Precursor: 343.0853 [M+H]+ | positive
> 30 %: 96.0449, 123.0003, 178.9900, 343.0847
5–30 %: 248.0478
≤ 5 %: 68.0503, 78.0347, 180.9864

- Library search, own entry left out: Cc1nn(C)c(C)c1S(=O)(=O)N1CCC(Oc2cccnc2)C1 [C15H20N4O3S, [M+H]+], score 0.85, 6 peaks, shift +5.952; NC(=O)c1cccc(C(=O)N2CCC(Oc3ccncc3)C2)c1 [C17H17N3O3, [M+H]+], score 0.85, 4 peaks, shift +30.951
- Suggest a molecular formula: C18H15ClN2O3
- Ion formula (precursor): C18H16ClN2O3+
- For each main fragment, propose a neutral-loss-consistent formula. 178.9900 C9H4ClO2+, 123.0003 C7H4Cl+, 96.0449 C5H6NO+
- Give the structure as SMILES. O=C(c1cc2cc(Cl)ccc2o1)N1CCC(Oc2cccnc2)C1
- Instrument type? Bruker timsTOF Pro 2
- Which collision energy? stepped 20/40/60 eV
- CCS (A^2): 185.9
